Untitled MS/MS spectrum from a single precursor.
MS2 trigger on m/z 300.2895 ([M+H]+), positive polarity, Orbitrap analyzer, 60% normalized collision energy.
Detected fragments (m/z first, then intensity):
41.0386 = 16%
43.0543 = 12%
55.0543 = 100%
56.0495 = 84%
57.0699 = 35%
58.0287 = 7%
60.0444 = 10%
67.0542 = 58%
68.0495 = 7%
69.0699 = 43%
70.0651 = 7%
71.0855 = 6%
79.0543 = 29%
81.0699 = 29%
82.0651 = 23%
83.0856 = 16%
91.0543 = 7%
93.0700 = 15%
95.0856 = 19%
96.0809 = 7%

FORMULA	C18H37NO2
SMILES	NC(CO)C(O)C=CCCCCCCCCCCCCC
NAME	sphingosine
REPORTED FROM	Homo sapiens
